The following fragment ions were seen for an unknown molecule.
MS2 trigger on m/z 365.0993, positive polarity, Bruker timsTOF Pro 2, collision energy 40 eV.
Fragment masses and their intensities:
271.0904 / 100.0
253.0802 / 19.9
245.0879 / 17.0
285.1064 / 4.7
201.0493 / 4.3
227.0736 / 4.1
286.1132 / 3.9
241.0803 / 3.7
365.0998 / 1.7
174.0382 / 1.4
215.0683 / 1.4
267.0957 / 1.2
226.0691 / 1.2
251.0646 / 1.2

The [M+H]+ assignment implies a neutral mass of 365.0993 - 1.0073 = 364.0920 Da.
Searched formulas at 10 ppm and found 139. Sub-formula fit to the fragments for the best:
C15H14F2N6OS +0.7 ppm, 100%
C17H20N2O3S2 +1.3 ppm, 99%
C12H13ClN10O2 +2.4 ppm, 100%
C11H13N10O3P +2.9 ppm, 100%
C14H13FN6O5 -3.1 ppm, 100%
Coverage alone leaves C17H20N2O3S2 and C12H13ClN10O2 tied. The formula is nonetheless C17H20N2O3S2 (+1.3 ppm, RDBE 9).
The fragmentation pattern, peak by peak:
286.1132 C16H18N2OS+, loss of CH3O2S
285.1064 C16H17N2OS+, loss of CH4O2S
271.0904 C15H15N2OS+, loss of C2H6O2S
253.0802 C15H13N2S+, loss of C2H8O3S
245.0879 C14H15NOS+, loss of C3H6NO2S
Fragmentation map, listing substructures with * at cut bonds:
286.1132 *N1c2ccc(-c3csc(C4CCCO4)n3)cc2CC1C
285.1064 *N1c2ccc(-c3csc(C4CCCO4)n3)cc2CC1C
271.0904 *C1Cc2cc(-c3csc(C4CCCO4)n3)ccc2N1*
245.0879 *Cc1cc(-c2csc(C3CCCO3)n2)ccc1*
The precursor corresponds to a C17H20N2O3S2 species with structure CC1Cc2cc(-c3csc(C4CCCO4)n3)ccc2N1S(C)(=O)=O.
